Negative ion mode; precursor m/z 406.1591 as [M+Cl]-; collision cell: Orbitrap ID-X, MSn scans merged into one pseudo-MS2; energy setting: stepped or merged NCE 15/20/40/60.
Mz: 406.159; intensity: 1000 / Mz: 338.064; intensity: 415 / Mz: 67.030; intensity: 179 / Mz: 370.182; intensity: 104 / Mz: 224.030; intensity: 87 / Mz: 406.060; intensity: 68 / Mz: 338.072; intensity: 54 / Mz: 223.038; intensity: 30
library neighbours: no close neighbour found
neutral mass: 371.1897
formula: C22H26FNO3
neutral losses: ClH (hydrogen chloride) to 370.182
groups: amide; alcohol; benzene ring; aryl fluoride
smiles: OC(CNC(=O)C1(c2ccc(F)cc2)CCOCC1)c1cc(C)cc(C)c1
